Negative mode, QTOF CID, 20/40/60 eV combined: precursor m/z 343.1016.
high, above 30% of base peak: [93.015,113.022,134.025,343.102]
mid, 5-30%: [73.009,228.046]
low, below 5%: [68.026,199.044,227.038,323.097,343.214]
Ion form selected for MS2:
[M-H]-
Q: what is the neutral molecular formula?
C17H14F2N4O2
SMILES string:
O=C(Nc1cccc(OCCn2cncn2)c1)c1ccc(F)cc1F
